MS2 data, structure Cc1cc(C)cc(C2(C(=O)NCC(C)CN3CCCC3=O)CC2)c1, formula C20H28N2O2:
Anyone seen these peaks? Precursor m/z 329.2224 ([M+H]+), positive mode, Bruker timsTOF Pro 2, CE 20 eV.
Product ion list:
> 30 %: 139.124 [C8H15N2+],140.107 [C8H14NO+],145.102 [C11H13+],329.223 [C20H29N2O2+]
5–30 %: 173.096 [C12H13O+]
≤ 5 %: 244.171 [C16H22NO+]
CCS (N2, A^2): 184.6
